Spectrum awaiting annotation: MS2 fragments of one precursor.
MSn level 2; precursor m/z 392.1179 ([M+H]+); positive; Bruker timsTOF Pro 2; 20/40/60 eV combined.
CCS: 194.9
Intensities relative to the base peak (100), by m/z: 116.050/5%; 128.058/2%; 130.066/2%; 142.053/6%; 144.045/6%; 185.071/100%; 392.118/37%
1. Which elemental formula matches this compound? C20H17N5O2S
2. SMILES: COc1ccc(-c2nsc(NC(=O)c3cn(C)nc3-c3ccccc3)n2)cc1
